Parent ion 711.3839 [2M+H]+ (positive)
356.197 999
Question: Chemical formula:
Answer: C20H25N3O3
Question: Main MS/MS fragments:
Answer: 356.197 C20H26N3O3+
Question: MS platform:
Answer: Bruker timsTOF Pro 2
Question: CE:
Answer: 20 eV
Question: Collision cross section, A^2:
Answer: 277.1
